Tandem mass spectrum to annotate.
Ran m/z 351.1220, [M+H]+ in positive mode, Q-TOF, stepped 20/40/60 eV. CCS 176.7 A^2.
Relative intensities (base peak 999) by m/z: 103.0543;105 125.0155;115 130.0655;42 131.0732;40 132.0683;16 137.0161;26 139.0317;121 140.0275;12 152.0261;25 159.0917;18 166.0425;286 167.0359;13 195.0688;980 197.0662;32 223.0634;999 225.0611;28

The [M+H]+ assignment implies a neutral mass of 351.1220 - 1.0073 = 350.1147 Da.
Exam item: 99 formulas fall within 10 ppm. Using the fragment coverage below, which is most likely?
C16H19ClN4O3 +0.4 ppm, 99%
C11H16F2N6O5 -0.9 ppm, 100%
C15H19N4O4P +0.9 ppm, 100%
C14H15FN6O4 +2.4 ppm, 100%
Both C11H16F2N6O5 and C16H19ClN4O3 rationalize the MS/MS pattern to the same extent, and the correct formula is C16H19ClN4O3 (+0.4 ppm, RDBE 9).
Explained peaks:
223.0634 C11H12ClN2O+, loss of C5H8N2O2
195.0688 C10H12ClN2+, loss of C6H8N2O3
166.0425 C9H9ClN+, loss of C7H11N3O3
131.0732 C9H9N+, loss of C7H11ClN3O3
130.0655 C9H8N+, loss of C7H12ClN3O3
125.0155 C7H6Cl+, loss of C9H14N4O3; chlorobenzyl
Q: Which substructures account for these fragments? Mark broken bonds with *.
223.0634 *CN1CCNC(=O)C1c1ccccc1Cl
125.0155 *C(*)c1ccccc1Cl
The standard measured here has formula C16H19ClN4O3 and structure COCCc1noc(CN2CCNC(=O)C2c2ccccc2Cl)n1.
Why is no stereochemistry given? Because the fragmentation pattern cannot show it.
